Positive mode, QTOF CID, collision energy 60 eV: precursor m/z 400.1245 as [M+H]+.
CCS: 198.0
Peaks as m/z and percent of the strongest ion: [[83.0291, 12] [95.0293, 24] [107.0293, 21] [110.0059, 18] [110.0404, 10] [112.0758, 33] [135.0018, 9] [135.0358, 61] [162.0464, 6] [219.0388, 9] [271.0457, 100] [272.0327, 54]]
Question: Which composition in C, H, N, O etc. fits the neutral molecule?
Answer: C19H18FN5O2S
Question: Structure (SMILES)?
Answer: c1(-c2nc(C(=O)N3CCNC(=O)C3(C)C)nn2-c2ccc(F)cc2)cccs1
